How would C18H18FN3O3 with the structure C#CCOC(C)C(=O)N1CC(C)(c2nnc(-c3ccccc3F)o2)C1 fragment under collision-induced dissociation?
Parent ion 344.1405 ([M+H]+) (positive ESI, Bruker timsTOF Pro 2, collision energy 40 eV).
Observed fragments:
30-100%: 205.0779. 5-30%: 122.0404, 123.0245, 162.0718, 177.0826.
